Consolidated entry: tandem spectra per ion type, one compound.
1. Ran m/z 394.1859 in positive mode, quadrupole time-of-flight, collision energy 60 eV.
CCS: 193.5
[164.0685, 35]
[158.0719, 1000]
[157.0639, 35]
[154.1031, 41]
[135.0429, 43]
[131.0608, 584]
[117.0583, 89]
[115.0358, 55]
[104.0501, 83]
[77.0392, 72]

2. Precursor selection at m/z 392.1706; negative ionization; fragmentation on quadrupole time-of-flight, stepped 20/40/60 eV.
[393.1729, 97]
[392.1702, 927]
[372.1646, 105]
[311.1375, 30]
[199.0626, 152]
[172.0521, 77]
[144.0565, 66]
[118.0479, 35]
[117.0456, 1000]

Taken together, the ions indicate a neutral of 393.1786 from 394.1859 as [M+H]+; 393.1779 from 392.1706 as [M-H]-.
1. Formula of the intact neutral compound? C19H22F3N5O
2. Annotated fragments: from the [M-H]- precursor, 372.1646 C19H20F2N5O-, 199.0626 C10H7N4O-, 144.0565 C8H6N3-
3. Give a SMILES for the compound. N(Cc1ncnn1-c1ccccc1)C(=O)N1CCC(C(F)(F)F)C2(CCC2)C1
